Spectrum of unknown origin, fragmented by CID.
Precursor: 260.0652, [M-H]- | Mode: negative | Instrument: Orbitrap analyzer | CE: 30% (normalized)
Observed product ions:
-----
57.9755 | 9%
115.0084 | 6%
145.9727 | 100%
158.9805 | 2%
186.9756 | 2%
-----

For [M-H]- the neutral molecule weighs 260.0652 + 1.0073 = 261.0725.
5 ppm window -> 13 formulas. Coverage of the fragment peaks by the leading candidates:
C8H15N5OS2 +2.6 ppm, 100%
C7H17ClFN3O2S +4.1 ppm, 100%
C13H12FN3S -4.3 ppm, 7%
C6H17FN3O3PS +4.8 ppm, 100%
Tie-break: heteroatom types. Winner C8H15N5OS2 (+2.6 ppm, RDBE 4); runner-up C7H17ClFN3O2S needs more element kinds.
Taking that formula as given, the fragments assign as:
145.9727 C2H2N4S2-, loss of C6H12NO
115.0084 C2H3N4S-, loss of C6H11NOS
All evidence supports C8H15N5OS2 with the connectivity CCN(CC)C(=O)CSc1n[nH]c(=S)n1N.
